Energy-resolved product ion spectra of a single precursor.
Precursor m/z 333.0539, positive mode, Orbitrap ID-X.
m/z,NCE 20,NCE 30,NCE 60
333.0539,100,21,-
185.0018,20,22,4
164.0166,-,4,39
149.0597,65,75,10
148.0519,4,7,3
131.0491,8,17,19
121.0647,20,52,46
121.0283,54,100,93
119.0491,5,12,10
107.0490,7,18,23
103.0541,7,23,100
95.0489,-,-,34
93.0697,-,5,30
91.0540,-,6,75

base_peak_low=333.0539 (C15H13N2O5S+); base_peak_high=103.0541 (C8H7+)
Adduct: [M+H]+
Fragments: 185.0018 C6H5N2O3S+, 149.0597 C9H9O2+, 131.0491 C9H7O+, 121.0647 C8H9O+, 121.0283 C7H5O2+, 119.0491 C8H7O+, 107.0490 C7H7O+, 103.0541 C8H7+
Formula: C15H12N2O5S
Class: Benzo-1,4-dioxanes
Smiles: O=c1c2sccc2n(CC2COc3ccccc3O2)c(=O)n1O
